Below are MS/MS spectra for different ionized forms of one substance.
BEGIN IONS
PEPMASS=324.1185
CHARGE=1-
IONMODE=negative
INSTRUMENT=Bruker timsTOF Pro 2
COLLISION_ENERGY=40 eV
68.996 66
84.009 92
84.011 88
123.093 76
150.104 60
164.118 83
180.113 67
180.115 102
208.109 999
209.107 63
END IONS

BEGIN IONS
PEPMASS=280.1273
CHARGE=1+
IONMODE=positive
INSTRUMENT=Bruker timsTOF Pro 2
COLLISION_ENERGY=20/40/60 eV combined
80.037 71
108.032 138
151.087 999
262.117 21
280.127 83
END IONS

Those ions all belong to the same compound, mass 279.1203 from 324.1185 as [M+HCOO]-; 279.1200 from 280.1273 as [M+H]+.
MolecularFormula: C11H16F3N3O2. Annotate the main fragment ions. from the [M+H]+ precursor, 108.032 C5H4N2O+, 80.037 C4H4N2+. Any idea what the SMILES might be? [nH]1nc(CC(C)C)cc1C(=O)NCC(O)C(F)(F)F.
